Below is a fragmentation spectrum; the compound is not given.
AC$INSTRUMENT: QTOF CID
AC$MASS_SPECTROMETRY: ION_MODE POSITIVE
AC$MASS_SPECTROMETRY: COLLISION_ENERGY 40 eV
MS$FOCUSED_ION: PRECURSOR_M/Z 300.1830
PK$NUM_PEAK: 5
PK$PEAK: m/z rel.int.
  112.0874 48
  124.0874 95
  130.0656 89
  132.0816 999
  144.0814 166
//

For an [M+H]+ ion, the uncharged species has mass 300.1830 - 1.0073 = 299.1757 Da.
We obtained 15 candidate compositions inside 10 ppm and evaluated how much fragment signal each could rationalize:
C13H22FN5O2 -0.1 ppm, 82%
C14H26N3O2P -1.8 ppm, 82%
C8H23ClFN9 +2.8 ppm, 72%
C16H21N5O +3.7 ppm, 100%
C13H25N5OS -7.5 ppm, 82%
Note: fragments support C16H21N5O best. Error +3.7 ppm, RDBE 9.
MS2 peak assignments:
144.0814 C10H10N+, loss of C6H12N4O
132.0816 C9H10N+, loss of C7H12N4O
130.0656 C9H8N+, loss of C7H14N4O
124.0874 C6H10N3+, loss of C10H12N2O
112.0874 C5H10N3+, loss of C11H12N2O
Answer: C16H21N5O, CCc1nnc(CN2Cc3ccccc3CC2C(N)=O)n1C
